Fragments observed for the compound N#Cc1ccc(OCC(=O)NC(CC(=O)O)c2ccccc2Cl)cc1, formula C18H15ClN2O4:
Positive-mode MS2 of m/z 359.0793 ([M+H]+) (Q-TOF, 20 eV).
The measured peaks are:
ion at 132.0441, 8 "C8H6NO+"
ion at 140.0276, 3 "C7H7ClN+"
ion at 141.0106, 62
ion at 152.0278, 2 "C8H7ClN+"
ion at 165.0105, 56 "C9H6ClO+"
ion at 177.0665, 42 "C9H9N2O2+"
ion at 183.0202, 8 "C9H8ClO2+"
ion at 271.0637, 6 "C15H12ClN2O+"
ion at 299.0583, 100 "C16H12ClN2O2+"
ion at 341.0721, 4 "C18H14ClN2O3+"
Ion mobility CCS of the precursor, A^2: 182.6
